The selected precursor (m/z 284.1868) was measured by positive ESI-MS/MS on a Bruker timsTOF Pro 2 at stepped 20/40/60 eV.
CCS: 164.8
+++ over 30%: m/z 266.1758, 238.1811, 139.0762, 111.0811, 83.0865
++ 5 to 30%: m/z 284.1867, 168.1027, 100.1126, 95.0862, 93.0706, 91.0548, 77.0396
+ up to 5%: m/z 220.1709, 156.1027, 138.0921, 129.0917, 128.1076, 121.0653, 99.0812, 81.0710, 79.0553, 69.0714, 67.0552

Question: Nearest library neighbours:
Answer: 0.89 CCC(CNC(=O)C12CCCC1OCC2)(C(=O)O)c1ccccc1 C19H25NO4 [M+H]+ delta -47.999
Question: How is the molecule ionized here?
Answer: [M+H]+
Question: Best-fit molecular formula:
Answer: C15H25NO4
Question: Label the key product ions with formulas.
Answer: 266.1758 C15H24NO3+, 238.1811 C14H24NO2+, 111.0811 C7H11O+
Question: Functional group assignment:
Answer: carboxylic acid; amide
Question: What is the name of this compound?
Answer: rac-2-({[(3aR,6aS)-hexahydro-2H-cyclopenta[b]furan-3a-yl]formamido}methyl)-2-ethylbutanoic acid
Question: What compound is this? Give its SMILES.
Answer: C1CC2(C(=O)NCC(CC)(CC)C(=O)O)CCCC2O1
